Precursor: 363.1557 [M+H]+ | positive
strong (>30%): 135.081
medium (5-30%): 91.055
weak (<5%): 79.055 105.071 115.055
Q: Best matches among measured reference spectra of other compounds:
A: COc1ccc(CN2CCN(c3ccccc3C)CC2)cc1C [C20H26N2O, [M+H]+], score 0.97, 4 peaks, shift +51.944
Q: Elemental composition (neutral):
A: C16H24F2N2O3S
Q: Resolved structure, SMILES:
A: CCNS(=O)(=O)C1CCN(Cc2cc(C)c(OC(F)F)c(C)c2)C1
Q: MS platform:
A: Bruker timsTOF Pro 2
Q: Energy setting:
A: 60 eV
Q: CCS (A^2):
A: 185.6
